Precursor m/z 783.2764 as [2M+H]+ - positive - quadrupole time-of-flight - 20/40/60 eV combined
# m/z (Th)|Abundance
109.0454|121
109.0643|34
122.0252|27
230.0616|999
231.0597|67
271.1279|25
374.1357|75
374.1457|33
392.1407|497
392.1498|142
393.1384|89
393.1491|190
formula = C22H18FN3O3
precursor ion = C44H37F2N6O6+
rdbe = 15
smiles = O=C1CCc2cc(NC(=O)c3cccnc3OCc3ccccc3F)ccc2N1
